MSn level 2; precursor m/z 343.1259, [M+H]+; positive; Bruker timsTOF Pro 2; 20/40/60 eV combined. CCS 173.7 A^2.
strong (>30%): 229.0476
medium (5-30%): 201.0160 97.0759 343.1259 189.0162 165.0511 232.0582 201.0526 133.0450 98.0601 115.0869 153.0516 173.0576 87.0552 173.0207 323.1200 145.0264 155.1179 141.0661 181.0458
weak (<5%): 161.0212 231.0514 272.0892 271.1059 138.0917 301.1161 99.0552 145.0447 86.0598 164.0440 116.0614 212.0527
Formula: C16H17F3N2O3
Name: 1-[2-(prop-2-en-1-yloxy)-5-(trifluoromethyl)benzoyl]-1,4-diazepan-5-one
Smiles: C=CCOc1ccc(C(F)(F)F)cc1C(=O)N1CCNC(=O)CC1
